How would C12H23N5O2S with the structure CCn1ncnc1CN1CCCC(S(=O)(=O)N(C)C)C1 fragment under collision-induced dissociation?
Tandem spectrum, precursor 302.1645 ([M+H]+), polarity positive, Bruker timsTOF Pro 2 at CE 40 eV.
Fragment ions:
96.0812 (100, C6H10N+), 98.0967 (41, C6H12N+), 205.1008 (37, C8H17N2O2S+), 193.1452 (9, C10H17N4+), 162.0590 (7, C6H12NO2S+), 110.0711 (4, C5H8N3+), 207.0976 (4), 68.0492 (3, C4H6N+), 84.0808 (3, C5H10N+), 70.0651 (3, C4H8N+), 165.1139 (2, C8H13N4+)
Ion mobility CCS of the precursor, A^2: 165.2
